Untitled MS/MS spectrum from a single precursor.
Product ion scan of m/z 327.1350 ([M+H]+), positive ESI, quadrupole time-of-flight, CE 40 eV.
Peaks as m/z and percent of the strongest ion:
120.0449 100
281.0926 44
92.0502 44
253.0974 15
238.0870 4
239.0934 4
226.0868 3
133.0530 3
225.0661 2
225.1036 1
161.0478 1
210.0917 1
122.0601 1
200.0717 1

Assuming [M+H]+, subtracting the adduct gives 327.1350 - 1.0073 = 326.1277 Da for the neutral.
55 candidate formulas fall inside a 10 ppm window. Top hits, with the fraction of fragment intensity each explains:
C15H19FN2O5 -0.2 ppm, 87%
C11H18N8O2S +1.2 ppm, 97%
C18H18N2O4 +3.3 ppm, 100%
C13H19ClN6O2 +5.9 ppm, 97%
C12H19N6O3P +6.4 ppm, 100%
Result: C18H18N2O4 (+3.3 ppm, RDBE 11). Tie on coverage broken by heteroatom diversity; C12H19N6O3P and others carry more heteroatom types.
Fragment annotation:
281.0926 C16H13N2O3+, loss of ethanol (C2H6O)
253.0974 C15H13N2O2+, loss of C3H6O2
238.0870 C15H12NO2+, loss of C3H7NO2
120.0449 C7H6NO+, loss of C11H13NO3
92.0502 C6H6N+, loss of C12H13NO4
Verdict: CCOC(=O)c1ccc2c(c1)N(C(=O)c1cncc(C)c1)CCO2 (formula C18H18N2O4).
